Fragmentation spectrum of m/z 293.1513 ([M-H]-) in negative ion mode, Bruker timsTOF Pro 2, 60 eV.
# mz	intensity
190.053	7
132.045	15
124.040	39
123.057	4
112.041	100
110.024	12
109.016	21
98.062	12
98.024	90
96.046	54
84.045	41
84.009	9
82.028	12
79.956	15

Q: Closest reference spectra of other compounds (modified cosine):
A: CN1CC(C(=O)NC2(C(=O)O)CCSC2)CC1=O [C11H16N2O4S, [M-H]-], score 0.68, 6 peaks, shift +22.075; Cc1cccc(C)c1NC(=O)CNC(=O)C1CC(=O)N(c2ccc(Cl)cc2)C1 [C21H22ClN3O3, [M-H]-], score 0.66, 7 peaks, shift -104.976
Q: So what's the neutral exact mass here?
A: 294.1580
Q: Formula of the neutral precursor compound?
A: C15H22N2O4
Q: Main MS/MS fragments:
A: 112.041 C5H6NO2-; 98.024 C4H4NO2-; 96.046 C5H6NO-
Q: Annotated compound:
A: 1-[(furan-2-yl)methyl]-N-(2-hydroxy-2-methylbutyl)-5-oxopyrrolidine-3-carboxamide
Q: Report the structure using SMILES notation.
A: CCC(C)(O)CNC(=O)C1CC(=O)N(Cc2ccco2)C1
